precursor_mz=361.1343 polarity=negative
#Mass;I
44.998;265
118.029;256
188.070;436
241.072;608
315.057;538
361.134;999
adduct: [M+Cl]-
formula: C19H22N2O3
groups: alcohol, urea, benzene ring
smiles: CCOc1ccc(NC(=O)NCC2(O)Cc3ccccc3C2)cc1
instrument: Orbitrap ID-X
collision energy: stepped or merged NCE 15/20/60
